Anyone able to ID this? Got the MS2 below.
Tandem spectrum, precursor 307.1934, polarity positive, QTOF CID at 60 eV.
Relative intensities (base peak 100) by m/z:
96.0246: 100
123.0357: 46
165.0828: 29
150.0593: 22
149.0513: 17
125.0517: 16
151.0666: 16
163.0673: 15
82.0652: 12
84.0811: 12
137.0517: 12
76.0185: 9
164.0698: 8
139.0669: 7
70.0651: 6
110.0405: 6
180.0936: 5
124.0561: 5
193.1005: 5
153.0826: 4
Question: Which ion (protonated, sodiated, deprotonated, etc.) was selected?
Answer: [M+H]+
Question: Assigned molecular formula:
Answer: C16H23FN4O
Question: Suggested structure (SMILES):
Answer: O=C(CN1CCCN(c2cncc(F)c2)CC1)N1CCCC1
